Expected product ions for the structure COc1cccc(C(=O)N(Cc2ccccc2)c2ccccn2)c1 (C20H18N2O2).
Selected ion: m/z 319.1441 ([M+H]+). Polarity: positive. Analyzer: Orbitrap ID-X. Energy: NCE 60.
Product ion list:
(225.091) 20 (C15H13O2+); (210.067) 51 (C14H10O2+); (194.072) 44 (C14H10O+); (193.064) 30 (C14H9O+); (165.070) 58; (135.055) 21 (C7H7N2O+); (135.044) 93 (C8H7O2+); (125.059) 62; (121.039) 45 (C6H5N2O+); (96.044) 101; (95.049) 23 (C6H7O+); (91.054) 1000 (C7H7+); (65.038) 24 (C5H5+)
